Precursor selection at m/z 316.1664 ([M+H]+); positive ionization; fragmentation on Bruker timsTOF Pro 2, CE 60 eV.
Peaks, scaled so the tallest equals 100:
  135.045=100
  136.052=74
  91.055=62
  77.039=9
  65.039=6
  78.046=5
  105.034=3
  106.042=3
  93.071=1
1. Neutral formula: C17H21N3O3
2. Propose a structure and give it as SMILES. COc1cccc(Cn2nccc2NC(=O)C2CCC2)c1OC
